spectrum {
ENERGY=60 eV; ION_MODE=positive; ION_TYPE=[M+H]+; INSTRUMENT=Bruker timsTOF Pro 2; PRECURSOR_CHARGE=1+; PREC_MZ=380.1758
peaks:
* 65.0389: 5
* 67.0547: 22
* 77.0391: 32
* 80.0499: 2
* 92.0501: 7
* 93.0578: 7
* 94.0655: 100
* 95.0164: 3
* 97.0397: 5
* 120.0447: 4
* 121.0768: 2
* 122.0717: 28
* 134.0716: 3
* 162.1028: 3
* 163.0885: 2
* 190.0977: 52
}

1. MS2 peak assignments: 122.0717 C6H8N3+, 97.0397 C4H5N2O+, 67.0547 C5H7+
2. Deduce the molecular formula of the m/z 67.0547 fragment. C5H7+
3. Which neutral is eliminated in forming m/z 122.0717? C11H18N2O3S
4. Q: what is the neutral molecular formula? C17H25N5O3S
5. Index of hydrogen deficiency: 8
6. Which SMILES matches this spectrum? c12c(nnn1C1CCCC1)CCC(c1nc(CCS(=O)(=O)CC)no1)C2
7. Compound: 1-cyclopentyl-6-{3-[2-(ethanesulfonyl)ethyl]-1,2,4-oxadiazol-5-yl}-4,5,6,7-tetrahydro-1H-1,2,3-benzotriazole
